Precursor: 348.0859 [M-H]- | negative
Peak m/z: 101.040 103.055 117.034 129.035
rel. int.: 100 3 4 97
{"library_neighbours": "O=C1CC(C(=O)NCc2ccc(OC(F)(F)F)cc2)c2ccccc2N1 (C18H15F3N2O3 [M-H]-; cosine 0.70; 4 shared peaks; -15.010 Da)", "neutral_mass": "349.0926", "formula": "C18H14F3NO3", "fragments": "129.035 C9H5O-, 117.034 C8H5O-, 101.040 C8H5-", "smiles": "COCc1c(C(=O)Nc2ccc(C(F)(F)F)cc2)oc2ccccc12", "instrument": "Bruker timsTOF Pro 2", "collision_energy": "60 eV", "ccs": "179.4"}
